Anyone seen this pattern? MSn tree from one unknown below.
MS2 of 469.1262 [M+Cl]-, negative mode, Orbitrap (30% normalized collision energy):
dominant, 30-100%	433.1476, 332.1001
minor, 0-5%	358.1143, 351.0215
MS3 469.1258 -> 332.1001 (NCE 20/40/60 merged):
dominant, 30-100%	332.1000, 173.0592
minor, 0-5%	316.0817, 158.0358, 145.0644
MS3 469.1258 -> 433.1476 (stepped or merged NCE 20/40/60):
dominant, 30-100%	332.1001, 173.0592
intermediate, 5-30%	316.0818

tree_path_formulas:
C21H21ClF3N4O3- -(ClH)-> C21H20F3N4O3-
Deduce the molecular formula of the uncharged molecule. C21H21F3N4O3. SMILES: Cc1nc2ccc(NCc3cccc(C(F)(F)F)c3)cc2n(CCNC(=O)CO)c1=O.
